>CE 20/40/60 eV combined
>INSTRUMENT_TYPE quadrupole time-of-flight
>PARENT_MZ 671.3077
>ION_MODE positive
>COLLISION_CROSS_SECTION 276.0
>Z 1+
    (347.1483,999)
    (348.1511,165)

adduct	[2M+Na]+
neutral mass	324.1586
formula	C18H20N4O2
